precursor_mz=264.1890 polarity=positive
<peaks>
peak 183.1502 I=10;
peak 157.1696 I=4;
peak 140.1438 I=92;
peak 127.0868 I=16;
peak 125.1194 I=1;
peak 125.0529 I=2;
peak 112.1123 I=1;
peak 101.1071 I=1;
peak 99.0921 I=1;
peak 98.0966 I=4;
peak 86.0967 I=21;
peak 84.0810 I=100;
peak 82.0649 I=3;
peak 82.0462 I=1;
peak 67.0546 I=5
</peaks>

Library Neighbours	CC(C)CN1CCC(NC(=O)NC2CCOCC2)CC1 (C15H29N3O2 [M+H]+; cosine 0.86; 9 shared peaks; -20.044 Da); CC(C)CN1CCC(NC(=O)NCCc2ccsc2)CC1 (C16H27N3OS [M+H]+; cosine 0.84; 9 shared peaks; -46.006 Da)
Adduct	[M+H]+
Formula	C12H23F2N3O
Fragments	183.1502 C10H19N2O+; 157.1696 C9H21N2+; 140.1438 C9H18N+; 127.0868 C6H11N2O+; 98.0966 C6H12N+; 86.0967 C5H12N+; 84.0810 C5H10N+; 67.0546 C5H7+
Name	3-(2,2-difluoroethyl)-1-{[(2S)-1-(2-methylpropyl)pyrrolidin-2-yl]methyl}urea
Smiles	CC(C)CN1CCCC1CNC(=O)NCC(F)F
Instrument	Bruker timsTOF Pro 2
Collision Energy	40 eV
Ccs	157.7
